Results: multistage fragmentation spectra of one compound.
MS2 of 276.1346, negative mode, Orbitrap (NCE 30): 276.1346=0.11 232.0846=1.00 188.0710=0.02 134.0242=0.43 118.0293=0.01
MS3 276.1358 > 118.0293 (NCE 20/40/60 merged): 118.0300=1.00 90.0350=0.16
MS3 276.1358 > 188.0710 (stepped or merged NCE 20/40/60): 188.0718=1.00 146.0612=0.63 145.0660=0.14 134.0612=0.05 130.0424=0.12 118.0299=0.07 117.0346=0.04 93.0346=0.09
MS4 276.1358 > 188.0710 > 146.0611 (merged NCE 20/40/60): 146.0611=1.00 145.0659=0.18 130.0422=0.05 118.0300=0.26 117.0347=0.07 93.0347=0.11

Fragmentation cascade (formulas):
C14H18N3O3- -(C7H14N2O2)-> C7H4NO-
C14H18N3O3- -(C3H8N2O)-> C11H10NO2- -(C2H2O)-> C9H8NO-
{"adduct": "[M-H]-", "formula": "C14H19N3O3", "smiles": "NCCOc1ccc(NC(=O)C2CCC(=O)NC2)cc1"}
